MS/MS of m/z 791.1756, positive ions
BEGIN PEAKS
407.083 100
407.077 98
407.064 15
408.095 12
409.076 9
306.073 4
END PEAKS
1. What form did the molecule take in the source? [2M+Na]+
2. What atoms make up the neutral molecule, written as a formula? C15H20N4O4S2
3. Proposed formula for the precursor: C30H40N8NaO8S4+
4. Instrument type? Bruker timsTOF Pro 2
5. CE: 40 eV
6. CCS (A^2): 263.3
